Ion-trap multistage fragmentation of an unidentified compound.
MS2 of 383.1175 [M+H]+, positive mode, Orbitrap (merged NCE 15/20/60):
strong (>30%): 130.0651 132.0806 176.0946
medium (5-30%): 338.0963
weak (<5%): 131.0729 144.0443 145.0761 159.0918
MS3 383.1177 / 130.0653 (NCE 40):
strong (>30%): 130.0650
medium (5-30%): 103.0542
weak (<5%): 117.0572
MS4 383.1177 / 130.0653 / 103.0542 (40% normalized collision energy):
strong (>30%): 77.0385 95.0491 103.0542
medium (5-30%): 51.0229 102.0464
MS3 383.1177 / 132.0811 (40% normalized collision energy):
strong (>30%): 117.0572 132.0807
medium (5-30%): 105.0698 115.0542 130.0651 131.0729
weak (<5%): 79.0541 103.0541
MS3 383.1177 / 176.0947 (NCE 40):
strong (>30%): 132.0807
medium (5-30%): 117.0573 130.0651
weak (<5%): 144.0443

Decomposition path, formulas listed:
C19H19N4O3S+, minus C10H11N3O3S gives C9H8N+, minus CHN gives C8H7+
C19H19N4O3S+, minus C10H9N3O3S gives C9H10N+
C19H19N4O3S+, minus C9H7N2O2S gives C10H12N2O+
Q: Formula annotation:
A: C19H18N4O3S
Q: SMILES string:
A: NC(=O)C1CCN(S(=O)(=O)c2cnn(-c3ccccc3)c2)c2ccccc21
